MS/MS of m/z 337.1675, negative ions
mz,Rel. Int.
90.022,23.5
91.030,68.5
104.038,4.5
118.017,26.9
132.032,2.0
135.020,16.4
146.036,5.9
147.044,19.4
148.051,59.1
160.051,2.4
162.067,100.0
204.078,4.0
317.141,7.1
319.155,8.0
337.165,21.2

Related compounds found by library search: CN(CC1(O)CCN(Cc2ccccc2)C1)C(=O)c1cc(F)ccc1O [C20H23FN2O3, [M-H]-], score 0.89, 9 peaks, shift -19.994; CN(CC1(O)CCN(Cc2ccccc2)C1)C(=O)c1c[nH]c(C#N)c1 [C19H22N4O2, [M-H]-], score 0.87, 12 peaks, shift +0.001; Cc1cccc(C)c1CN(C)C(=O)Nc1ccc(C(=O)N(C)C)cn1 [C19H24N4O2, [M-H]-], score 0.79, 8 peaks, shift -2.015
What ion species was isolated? [M-H]-
Which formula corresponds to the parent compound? C19H22N4O2
From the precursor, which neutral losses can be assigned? H2O (water) to 319.155
DBE: 11
Connectivity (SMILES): C1CC(O)(CN(C)C(=O)c2cc(C#N)c[nH]2)CN1Cc1ccccc1
Instrument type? Bruker timsTOF Pro 2
Energy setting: 40 eV
CCS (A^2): 188.4
